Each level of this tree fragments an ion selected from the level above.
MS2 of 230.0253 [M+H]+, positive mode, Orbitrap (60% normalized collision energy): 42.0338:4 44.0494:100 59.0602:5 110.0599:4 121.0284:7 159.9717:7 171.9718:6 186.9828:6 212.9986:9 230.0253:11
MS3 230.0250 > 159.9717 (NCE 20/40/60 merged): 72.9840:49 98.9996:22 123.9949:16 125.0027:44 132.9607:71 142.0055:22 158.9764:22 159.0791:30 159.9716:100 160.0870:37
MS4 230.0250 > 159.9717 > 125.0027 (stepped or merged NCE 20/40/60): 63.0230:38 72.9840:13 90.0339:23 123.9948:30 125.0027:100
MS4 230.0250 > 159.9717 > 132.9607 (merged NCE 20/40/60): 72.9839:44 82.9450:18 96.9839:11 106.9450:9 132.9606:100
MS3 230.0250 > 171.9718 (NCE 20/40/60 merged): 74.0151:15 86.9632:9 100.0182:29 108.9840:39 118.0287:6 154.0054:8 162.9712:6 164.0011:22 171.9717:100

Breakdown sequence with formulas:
C9H10Cl2N3+ -(C3H6N2)-> C6H4Cl2N+ -(Cl)-> C6H4ClN+
C9H10Cl2N3+ -(C3H6N2)-> C6H4Cl2N+ -(CHN)-> C5H3Cl2+
C9H10Cl2N3+ -(C2H6N2)-> C7H4Cl2N+
{"formula": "C9H9Cl2N3", "class": "Benzene and substituted derivatives / Halobenzenes", "smiles": "Clc1cccc(Cl)c1NC1=NCCN1", "name": "clonidine"}
